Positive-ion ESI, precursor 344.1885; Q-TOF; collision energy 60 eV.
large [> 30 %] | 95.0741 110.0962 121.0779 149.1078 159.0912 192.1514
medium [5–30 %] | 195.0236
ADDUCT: [M+H]+
FORMULA: C18H22FN5O
SMILES: C1(CNc2nc3cc(F)ccc3o2)CCCN(C)C1c1cncn1C
